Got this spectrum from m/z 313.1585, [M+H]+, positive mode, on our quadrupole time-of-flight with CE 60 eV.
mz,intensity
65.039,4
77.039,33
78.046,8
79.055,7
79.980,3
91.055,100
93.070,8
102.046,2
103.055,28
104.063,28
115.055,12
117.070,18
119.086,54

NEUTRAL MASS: 312.1508
FORMULA: C15H24N2O3S
FRAGMENTS: 119.086 C9H11+; 103.055 C8H7+; 77.039 C6H5+
SMILES: CCNC(=O)CN(CC)S(=O)(=O)c1c(C)cc(C)cc1C
NAME: N-ethyl-2-(N-ethyl-2,4,6-trimethylbenzenesulfonamido)acetamide
